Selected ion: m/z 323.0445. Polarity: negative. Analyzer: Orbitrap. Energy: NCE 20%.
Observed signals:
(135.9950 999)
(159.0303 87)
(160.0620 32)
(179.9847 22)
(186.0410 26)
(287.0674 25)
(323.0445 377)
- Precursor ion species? [M-H]-
- Candidate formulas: C15H9ClN6O (-2.7 ppm), C12H12N4O5S (-3.3 ppm), C8H8F4N8S (-3.4 ppm), C7H16Cl2F2N6S (+4.8 ppm); 53 CHNOPSFCl formulas within 5 ppm
- Formula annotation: C15H9ClN6O
- Top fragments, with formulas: 160.0620 C7H6N5-, 135.9950 C7H3ClN-
- Which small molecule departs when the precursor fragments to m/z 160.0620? C8H2ClNO
- Name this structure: 2-chloro-5-cyano-N-[1-(pyrimidin-2-yl)-1H-pyrazol-4-yl]benzamide
- Write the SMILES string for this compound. N#Cc1ccc(Cl)c(C(=O)Nc2cnn(-c3ncccn3)c2)c1
